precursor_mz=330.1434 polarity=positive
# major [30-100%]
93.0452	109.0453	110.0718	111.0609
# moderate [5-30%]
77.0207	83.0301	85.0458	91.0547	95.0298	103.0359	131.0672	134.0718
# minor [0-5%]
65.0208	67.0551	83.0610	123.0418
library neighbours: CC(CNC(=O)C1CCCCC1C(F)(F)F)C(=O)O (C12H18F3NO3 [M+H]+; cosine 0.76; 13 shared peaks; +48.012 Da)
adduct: [M+H]+
neutral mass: 329.1351
candidate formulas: C9H23N5O6S (-2.4 ppm), C15H18F3N3O2 (+3.1 ppm), C9H21ClFN7O3 (-5.2 ppm), C12H19N5O6 (+7.9 ppm); 48 CHNOPSFCl formulas within 10 ppm
formula: C15H18F3N3O2
rdbe: 7
smiles: N(C(C)=O)c1cccnc1NC(=O)C1CCCC(C(F)(F)F)C1
instrument: Bruker timsTOF Pro 2
collision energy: 60 eV
ccs: 173.3
